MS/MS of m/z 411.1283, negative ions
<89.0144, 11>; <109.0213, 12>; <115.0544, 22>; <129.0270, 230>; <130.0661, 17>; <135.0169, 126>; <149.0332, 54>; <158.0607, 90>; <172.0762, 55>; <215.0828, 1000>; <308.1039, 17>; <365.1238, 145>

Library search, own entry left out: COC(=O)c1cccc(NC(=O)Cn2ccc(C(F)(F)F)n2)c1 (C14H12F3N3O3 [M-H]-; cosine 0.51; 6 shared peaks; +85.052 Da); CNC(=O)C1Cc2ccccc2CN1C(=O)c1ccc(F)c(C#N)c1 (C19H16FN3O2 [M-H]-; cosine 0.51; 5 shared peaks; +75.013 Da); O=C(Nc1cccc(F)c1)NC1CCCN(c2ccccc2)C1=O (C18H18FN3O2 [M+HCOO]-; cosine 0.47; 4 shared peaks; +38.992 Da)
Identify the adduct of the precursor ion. [M+HCOO]-
Exact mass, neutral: 366.1304
Candidate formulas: C13H22F4O7 (-0.2 ppm), C17H17F3N4O2 (-0.7 ppm), C14H23F5O3S (+3.5 ppm), C11H22ClF3N4O4 (+5.3 ppm), C13H21F2N4O4P (+8.9 ppm); 102 CHNOPSFCl formulas within 10 ppm
Q: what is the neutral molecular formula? C17H17F3N4O2
Parent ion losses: CH2O2 (formic acid from the adduct) to 365.1238
Can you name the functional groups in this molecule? amide, benzene ring, pyrazole, trifluoromethyl
Structure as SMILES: CNC(=O)C1Cc2ccccc2CN1C(=O)Cn1ccc(C(F)(F)F)n1
MS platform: Bruker timsTOF Pro 2
Which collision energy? stepped 20/40/60 eV
Collision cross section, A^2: 191.4
